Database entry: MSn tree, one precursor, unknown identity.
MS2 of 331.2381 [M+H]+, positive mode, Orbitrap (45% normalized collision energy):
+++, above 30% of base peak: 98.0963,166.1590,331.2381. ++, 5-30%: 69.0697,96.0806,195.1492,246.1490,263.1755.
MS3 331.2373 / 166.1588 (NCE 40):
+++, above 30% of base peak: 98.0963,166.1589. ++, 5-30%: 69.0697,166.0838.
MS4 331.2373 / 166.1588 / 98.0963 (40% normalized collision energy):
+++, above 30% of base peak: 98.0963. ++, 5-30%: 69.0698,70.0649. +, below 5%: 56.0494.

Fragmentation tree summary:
C20H31N2O2+, minus C9H11NO2 gives C11H20N+, minus C5H8 gives C6H12N+
Question: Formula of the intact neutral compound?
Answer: C20H30N2O2
Question: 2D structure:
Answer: Cc1cccc(OCC(=O)NCC2CCN(C3CCCC3)CC2)c1
